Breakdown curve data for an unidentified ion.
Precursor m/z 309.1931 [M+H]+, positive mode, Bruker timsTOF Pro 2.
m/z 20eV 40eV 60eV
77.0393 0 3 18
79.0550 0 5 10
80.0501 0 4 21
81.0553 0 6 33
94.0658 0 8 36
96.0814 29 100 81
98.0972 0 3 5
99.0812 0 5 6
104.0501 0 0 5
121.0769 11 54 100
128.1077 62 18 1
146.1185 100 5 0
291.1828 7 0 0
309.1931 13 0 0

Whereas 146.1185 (C7H16NO2+) is the most intense fragment under gentle conditions, 121.0769 (C7H9N2+) prevails under harsh ones.
1. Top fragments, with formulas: 146.1185 C7H16NO2+, 128.1077 C7H14NO+, 121.0769 C7H9N2+, 96.0814 C6H10N+, 94.0658 C6H8N+, 80.0501 C5H6N+, 77.0393 C6H5+
2. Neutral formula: C15H24N4O3
3. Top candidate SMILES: COCC1(O)CCN(C(=O)NC2CCc3cn[nH]c3C2)CC1
